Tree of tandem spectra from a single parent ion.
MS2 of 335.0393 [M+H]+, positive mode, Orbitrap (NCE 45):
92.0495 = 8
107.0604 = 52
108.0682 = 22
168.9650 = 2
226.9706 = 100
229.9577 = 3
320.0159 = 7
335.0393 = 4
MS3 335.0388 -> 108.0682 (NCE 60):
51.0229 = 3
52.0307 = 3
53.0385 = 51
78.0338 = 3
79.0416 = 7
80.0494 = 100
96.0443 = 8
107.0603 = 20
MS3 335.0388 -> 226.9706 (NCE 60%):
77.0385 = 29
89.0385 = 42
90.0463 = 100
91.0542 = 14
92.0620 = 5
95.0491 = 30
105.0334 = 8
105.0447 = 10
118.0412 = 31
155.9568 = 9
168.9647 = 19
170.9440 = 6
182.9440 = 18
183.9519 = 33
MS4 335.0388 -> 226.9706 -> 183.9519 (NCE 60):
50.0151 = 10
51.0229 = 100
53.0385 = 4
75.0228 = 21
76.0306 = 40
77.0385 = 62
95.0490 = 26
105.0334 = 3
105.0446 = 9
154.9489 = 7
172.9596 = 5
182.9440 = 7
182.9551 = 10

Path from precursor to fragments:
C15H16BrN2O2+ -(C9H8BrO2)-> C6H8N2+
C15H16BrN2O2+ -(C6H8N2)-> C9H8BrO2+ -(C2H3O)-> C7H5BrO+
Formula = C15H15BrN2O2
Smiles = COc1c(C)cc(Br)cc1C(=O)NCc1cccnc1
